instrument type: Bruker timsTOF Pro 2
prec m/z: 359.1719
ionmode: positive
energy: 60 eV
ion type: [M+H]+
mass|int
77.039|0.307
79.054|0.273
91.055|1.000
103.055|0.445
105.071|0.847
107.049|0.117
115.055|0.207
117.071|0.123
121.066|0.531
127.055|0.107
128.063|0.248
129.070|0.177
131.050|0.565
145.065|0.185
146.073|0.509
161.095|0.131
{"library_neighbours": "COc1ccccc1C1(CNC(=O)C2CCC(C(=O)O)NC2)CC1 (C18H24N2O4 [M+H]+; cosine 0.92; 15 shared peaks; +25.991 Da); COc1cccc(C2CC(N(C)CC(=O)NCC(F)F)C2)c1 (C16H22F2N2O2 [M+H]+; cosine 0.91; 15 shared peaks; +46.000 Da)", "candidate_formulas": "C18H22N4O4 (+1.4 ppm), C11H19F5N8 (-1.8 ppm), C19H18N8 (-2.3 ppm); 67 CHNOPSFCl formulas within 10 ppm", "formula": "C18H22N4O4", "smiles": "OC1COCC1n1cc(C(=O)NCC2(c3ccccc3OC)CC2)nn1", "name": "1-[(3R,4S)-4-hydroxyoxolan-3-yl]-N-{[1-(2-methoxyphenyl)cyclopropyl]methyl}-1H-1,2,3-triazole-4-carboxamide"}
